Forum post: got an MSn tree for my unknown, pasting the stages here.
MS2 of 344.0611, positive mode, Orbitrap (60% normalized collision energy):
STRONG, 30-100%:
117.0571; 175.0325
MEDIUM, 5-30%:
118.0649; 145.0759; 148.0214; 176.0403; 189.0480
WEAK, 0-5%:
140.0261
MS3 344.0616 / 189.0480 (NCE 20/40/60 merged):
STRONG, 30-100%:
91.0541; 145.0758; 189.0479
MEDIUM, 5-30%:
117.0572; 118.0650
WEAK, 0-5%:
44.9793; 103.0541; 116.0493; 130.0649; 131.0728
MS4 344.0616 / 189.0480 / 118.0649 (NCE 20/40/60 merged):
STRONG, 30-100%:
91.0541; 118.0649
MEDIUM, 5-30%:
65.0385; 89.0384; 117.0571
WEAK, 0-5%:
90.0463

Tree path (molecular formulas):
C17H15ClN3OS+, minus C7H6ClNO gives C10H9N2S+, minus C2HNS gives C8H8N+
1. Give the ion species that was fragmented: [M+H]+
2. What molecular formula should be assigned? C17H14ClN3OS
3. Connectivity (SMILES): O=C(CSc1ncc(-c2ccccc2)[nH]1)Nc1cccc(Cl)c1
